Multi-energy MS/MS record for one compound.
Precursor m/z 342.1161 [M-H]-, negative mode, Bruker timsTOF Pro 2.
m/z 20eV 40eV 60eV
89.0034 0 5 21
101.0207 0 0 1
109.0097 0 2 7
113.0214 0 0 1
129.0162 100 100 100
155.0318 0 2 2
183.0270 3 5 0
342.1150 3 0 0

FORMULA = C16H19F2NO5
SMILES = CC(Oc1ccc(F)c(F)c1)C(=O)N(CC(=O)O)C1CCOCC1
